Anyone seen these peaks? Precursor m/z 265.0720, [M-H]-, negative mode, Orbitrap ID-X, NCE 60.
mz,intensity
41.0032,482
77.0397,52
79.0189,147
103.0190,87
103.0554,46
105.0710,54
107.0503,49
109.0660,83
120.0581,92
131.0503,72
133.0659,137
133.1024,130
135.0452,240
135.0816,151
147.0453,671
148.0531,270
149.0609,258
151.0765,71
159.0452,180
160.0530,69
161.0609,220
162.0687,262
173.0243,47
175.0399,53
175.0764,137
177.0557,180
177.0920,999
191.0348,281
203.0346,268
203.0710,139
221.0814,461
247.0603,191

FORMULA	C13H14O6
CLASS	Benzoic acids and derivatives
NP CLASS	Shikimates and Phenylpropanoids > Coumarins
GROUPS	carboxylic acid, lactone, phenol, benzene ring
SMILES	Cc1c(O)c(C(=O)O)c(O)c2c1C(C)C(C)OC2=O
NAME	Dihydrocitrinone
